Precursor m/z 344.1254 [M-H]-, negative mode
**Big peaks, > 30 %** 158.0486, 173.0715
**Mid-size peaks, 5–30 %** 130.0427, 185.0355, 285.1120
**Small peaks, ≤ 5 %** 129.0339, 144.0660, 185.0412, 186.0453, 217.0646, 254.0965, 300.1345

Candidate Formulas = C17H19N3O5 (+0.6 ppm), C10H24N3O8P (+7.5 ppm), C19H21FNO2P (+9.5 ppm); 65 CHNOPSFCl formulas within 10 ppm
Formula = C17H19N3O5
Fragments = 185.0355 C10H5N2O2-, 173.0715 C10H9N2O-, 158.0486 C9H6N2O-, 144.0660 C6H10NO3-, 130.0427 C7H4N3-
Smiles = COc1ccc(-c2n[nH]cc2C(=O)N2CCOC(CC(=O)O)C2)cc1
Name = 2-{4-[3-(4-methoxyphenyl)-1H-pyrazole-4-carbonyl]morpholin-2-yl}acetic acid
Instrument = Bruker timsTOF Pro 2
Collision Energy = 40 eV
Ccs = 182.8
